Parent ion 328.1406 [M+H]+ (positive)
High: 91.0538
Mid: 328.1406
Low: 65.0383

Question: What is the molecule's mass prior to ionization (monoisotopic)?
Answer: 327.1331
Question: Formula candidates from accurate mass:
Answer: C16H17N5O3 (+0.6 ppm), C8H18F5N5O3 (+1.0 ppm), C14H19F2N5S (+1.2 ppm), C11H20F3N5OS (-2.3 ppm); 21 CHNOPSFCl formulas within 5 ppm
Question: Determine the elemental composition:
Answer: C16H17N5O3
Question: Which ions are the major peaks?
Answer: 91.0538 C7H7+
Question: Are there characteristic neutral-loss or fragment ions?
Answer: 91.0538 = benzyl/tropylium
Question: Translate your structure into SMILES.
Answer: CCOC(=O)C(C)n1cnc2c(nnn2Cc2ccccc2)c1=O
Question: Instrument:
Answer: Orbitrap ID-X
Question: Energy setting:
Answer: NCE 20/30/60 merged
